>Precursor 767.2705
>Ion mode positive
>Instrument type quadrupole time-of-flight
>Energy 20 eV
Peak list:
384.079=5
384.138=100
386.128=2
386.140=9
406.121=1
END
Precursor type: [2M+H]+
Mass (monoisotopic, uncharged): 383.1304
Give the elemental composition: C20H21N3O3S
Calculated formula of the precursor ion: C40H43N6O6S2+
